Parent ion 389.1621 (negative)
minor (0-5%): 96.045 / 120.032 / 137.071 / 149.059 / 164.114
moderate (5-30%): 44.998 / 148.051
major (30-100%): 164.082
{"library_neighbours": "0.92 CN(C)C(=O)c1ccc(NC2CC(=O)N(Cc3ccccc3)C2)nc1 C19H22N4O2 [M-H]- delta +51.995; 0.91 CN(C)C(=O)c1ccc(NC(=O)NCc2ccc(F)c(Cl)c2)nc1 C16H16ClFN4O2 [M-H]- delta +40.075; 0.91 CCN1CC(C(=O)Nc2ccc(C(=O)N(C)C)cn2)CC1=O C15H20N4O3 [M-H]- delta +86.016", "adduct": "[M+HCOO]-", "formula": "C18H21FN4O2", "fragments": "164.082 C8H10N3O-, 149.059 C7H7N3O-, 148.051 C7H6N3O-", "smiles": "Cc1cc(F)ccc1C(C)NC(=O)Nc1ccc(C(=O)N(C)C)cn1", "instrument": "Orbitrap ID-X", "collision_energy": "NCE 60"}
